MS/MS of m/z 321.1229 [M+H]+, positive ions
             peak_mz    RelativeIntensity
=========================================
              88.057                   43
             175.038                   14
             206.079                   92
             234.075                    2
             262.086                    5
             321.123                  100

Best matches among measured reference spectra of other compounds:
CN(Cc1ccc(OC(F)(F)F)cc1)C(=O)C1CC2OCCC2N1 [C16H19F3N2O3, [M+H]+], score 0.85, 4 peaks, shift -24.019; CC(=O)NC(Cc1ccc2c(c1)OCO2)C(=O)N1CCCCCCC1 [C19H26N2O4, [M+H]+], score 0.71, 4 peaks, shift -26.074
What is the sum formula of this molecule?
C14H16F4N2O2
Q: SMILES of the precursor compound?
CN(Cc1ccccc1OC(F)(F)F)C(=O)C1CC(F)CN1
Which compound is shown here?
(2R,4S)-4-fluoro-N-methyl-N-{[2-(trifluoromethoxy)phenyl]methyl}pyrrolidine-2-carboxamide
MS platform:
Bruker timsTOF Pro 2
Which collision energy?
20 eV
CCS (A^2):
163.4
